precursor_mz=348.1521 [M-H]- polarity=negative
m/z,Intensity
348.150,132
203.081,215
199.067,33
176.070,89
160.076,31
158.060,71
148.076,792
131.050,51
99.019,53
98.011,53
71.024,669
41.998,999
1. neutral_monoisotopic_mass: 349.1602
2. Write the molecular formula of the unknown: C18H21F2N3O2
3. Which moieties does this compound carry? amide; benzene ring
4. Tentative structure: O=C(CCc1ccccc1)NCc1nc(C2CCC(F)(F)CC2)no1
5. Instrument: Orbitrap ID-X, MSn scans merged into one pseudo-MS2
6. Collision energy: stepped or merged NCE 20/30/40/60
